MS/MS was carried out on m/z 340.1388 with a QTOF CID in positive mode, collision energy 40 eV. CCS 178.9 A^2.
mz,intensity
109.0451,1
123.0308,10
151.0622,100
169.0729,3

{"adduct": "[M+H]+", "candidate_formulas": "C12H18ClN9O (-2.2 ppm), C15H16F3N5O (+2.4 ppm), C10H22F4N3O3P (-5.8 ppm); 48 CHNOPSFCl formulas within 10 ppm", "formula": "C15H16F3N5O", "groups": "amide, benzene ring, trifluoromethyl", "smiles": "C(F)(F)(F)C(Cc1ccccc1)NC(=O)c1nc2n(n1)CCCN2", "name": "N-(1,1,1-trifluoro-3-phenylpropan-2-yl)-4H,5H,6H,7H-[1,2,4]triazolo[1,5-a]pyrimidine-2-carboxamide"}
